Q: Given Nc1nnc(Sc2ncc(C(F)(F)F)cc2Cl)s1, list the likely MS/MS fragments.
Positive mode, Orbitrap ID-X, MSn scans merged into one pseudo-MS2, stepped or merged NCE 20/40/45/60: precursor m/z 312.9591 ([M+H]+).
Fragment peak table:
strong (>30%): 177.993 212.962 237.015 270.937 312.959
medium (5-30%): 43.029 59.990 75.002 157.987 174.987 181.998 196.001
